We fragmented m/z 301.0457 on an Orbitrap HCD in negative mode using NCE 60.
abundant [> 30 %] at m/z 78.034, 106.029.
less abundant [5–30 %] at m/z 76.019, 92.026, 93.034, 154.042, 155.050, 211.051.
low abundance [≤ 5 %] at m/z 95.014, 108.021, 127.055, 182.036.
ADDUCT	[M-H]-
FORMULA	C14H10N2O6
SMILES	O=C(O)c1cc(N=Nc2ccc(O)c(C(=O)O)c2)ccc1O
NAME	Olsalazine
